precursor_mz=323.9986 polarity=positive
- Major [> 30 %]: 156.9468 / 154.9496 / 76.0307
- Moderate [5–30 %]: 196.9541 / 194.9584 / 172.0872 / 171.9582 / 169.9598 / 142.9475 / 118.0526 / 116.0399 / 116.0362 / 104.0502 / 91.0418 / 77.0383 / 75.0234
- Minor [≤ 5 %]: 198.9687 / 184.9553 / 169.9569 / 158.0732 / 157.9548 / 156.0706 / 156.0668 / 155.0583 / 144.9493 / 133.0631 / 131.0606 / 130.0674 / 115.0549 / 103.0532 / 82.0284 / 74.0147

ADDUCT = [M+H]+
FORMULA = C12H10BrN3O3
DIAGNOSTIC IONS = 77.0383 = phenyl
SMILES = C1(c2nc(-c3ccc(Br)cc3)no2)NC(=O)OC1C
INSTRUMENT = Bruker timsTOF Pro 2
COLLISION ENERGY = 60 eV
CCS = 173.5
